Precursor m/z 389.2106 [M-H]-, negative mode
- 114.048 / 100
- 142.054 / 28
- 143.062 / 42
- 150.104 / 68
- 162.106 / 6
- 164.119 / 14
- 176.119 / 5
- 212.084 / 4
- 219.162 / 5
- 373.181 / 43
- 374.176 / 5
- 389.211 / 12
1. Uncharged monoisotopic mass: 390.2168
2. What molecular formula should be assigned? C22H26N6O
3. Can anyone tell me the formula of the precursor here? C22H25N6O-
4. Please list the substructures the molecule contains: amide; benzene ring; piperazine; pyrazole; pyrimidine
5. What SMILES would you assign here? Cc1cc(N2CCN(C(=O)c3c[nH]nc3-c3ccccc3)CC2)nc(C(C)C)n1
6. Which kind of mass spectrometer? Bruker timsTOF Pro 2
7. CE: 60 eV
8. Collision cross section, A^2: 222.0
